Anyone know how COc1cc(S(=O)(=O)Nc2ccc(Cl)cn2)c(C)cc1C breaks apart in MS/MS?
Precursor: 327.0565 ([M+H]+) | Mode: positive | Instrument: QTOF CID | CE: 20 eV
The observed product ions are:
High, over 30% | 135.081 [C9H11O+], 136.089, 327.057 [C14H16ClN2O3S+]
Mid, 5 to 30% | 190.968 [C5H4ClN2O2S+], 199.043 [C9H11O3S+], 260.071, 261.079, 262.073, 263.090
Low, up to 5% | 105.070 [C8H9+], 128.014, 163.087
Collision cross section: 173.9
